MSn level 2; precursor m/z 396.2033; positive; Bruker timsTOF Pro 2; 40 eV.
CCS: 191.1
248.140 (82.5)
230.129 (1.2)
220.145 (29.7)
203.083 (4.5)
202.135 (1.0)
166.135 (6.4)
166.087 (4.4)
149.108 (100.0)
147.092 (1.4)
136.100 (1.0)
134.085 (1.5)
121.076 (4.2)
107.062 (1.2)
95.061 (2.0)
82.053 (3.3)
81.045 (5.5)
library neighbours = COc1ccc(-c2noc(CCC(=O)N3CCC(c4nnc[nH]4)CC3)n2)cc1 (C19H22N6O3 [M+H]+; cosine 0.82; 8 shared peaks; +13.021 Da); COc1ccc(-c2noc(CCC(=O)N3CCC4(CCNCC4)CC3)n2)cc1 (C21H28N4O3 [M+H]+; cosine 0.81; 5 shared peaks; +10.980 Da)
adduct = [M+H]+
candidate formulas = C21H25N5O3 (+0.7 ppm), C18H32ClF2N3S (-3.4 ppm), C19H30N3O4P (-3.5 ppm), C21H30FNO3S (+7.5 ppm); 62 CHNOPSFCl formulas within 10 ppm
formula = C21H25N5O3
smiles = COc1ccc(-c2noc(CCC(=O)N3CCC(Cc4ncc[nH]4)CC3)n2)cc1
name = 1-{4-[(1H-imidazol-2-yl)methyl]piperidin-1-yl}-3-[3-(4-methoxyphenyl)-1,2,4-oxadiazol-5-yl]propan-1-one
